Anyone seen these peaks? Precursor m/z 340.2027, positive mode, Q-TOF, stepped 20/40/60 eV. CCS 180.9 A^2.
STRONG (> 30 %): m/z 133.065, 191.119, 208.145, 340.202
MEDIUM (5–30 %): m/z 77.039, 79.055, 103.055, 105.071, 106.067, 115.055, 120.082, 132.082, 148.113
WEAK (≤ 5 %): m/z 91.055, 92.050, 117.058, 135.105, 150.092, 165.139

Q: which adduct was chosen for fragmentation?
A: [M+H]+
Q: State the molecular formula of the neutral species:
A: C20H25N3O2
Q: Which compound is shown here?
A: 3-[(1R,2S)-2-hydroxy-2,3-dihydro-1H-inden-1-yl]-1-[3-methyl-2-(pyridin-3-yl)butyl]urea
Q: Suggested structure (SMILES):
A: CC(C)C(CNC(=O)NC1c2ccccc2CC1O)c1cccnc1
